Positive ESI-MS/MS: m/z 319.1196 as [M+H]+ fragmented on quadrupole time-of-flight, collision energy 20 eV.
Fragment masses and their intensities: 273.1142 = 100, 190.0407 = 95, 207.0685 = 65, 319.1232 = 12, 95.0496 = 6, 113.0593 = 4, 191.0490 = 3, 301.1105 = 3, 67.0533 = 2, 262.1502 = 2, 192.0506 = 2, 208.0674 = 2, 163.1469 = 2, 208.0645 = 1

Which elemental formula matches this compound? C15H15FN4O3. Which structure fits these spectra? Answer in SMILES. O=C(NC1CCC(C(=O)O)C1)c1cnn(-c2ccc(F)cc2)n1.
